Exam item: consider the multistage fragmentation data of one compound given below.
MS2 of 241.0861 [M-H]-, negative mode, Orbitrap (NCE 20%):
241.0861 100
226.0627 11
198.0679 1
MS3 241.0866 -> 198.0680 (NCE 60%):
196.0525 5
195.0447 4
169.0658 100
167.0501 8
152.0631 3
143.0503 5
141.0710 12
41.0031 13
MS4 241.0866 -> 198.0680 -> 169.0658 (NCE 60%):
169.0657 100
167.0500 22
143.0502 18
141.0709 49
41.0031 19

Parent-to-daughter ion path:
C15H13O3- -(C2H3O)-> C13H10O2- -(CHO)-> C12H9O-
Question: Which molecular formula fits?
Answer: C15H14O3
Question: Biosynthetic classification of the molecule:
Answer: Shikimates and Phenylpropanoids; Stilbenoids; Monomeric stilbenes
Question: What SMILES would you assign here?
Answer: c1c(O)cc(OC)cc1C=Cc1cccc(O)c1
Question: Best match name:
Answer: Thunalbene
